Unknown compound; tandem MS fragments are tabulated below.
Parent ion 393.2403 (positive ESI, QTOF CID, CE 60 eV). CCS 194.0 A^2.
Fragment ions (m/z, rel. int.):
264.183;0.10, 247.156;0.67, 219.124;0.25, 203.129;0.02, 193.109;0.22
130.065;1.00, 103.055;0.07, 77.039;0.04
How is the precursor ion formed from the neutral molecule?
[M+H]+
Formula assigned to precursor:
C22H29N6O+
Identify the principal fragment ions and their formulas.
264.183 C13H22N5O+, 247.156 C13H19N4O+, 219.124 C11H15N4O+, 193.109 C9H13N4O+, 130.065 C9H8N+
Assignment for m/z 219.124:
C11H15N4O+
Which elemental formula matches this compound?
C22H28N6O
Degree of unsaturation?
12
Notes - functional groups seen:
secondary amine, aniline nitrogen, benzene ring, indole, piperidine, morpholine, pyrimidine
What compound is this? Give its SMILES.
c1cc(CNC2CCCN(c3cc(N4CCOCC4)ncn3)C2)c2[nH]ccc2c1
